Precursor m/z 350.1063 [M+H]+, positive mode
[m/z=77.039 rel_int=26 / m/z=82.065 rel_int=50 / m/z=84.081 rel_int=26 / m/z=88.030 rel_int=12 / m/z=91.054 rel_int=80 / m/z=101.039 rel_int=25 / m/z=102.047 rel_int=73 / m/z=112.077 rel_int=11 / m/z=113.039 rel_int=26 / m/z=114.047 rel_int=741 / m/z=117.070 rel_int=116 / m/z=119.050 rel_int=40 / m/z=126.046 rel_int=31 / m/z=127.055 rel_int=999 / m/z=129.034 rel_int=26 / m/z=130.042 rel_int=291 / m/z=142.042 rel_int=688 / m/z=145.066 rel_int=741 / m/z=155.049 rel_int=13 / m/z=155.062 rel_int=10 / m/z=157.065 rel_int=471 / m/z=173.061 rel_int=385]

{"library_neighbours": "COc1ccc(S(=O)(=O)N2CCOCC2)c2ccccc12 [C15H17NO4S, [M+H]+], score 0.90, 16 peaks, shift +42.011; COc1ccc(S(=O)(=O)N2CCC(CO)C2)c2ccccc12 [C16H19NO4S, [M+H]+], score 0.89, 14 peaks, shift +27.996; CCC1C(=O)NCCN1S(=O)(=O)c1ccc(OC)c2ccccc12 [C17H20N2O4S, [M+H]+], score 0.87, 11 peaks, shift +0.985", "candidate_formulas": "C8H19ClF2N7O2P (-1.2 ppm), C17H19NO5S (+1.8 ppm), C15H16FN5O2S (-5.3 ppm), C10H19F3N3O5P (-6.9 ppm), C13H23Cl2F2NO3 (-9.4 ppm); 84 CHNOPSFCl formulas within 10 ppm", "formula": "C17H19NO5S", "diagnostic_ions": "84.081 = tetrahydropyridinium (piperidine type), 77.039 = phenyl", "smiles": "COc1ccc(S(=O)(=O)N2CCC(C(=O)O)CC2)c2ccccc12", "instrument": "Bruker timsTOF Pro 2", "collision_energy": "60 eV", "ccs": "174.4"}
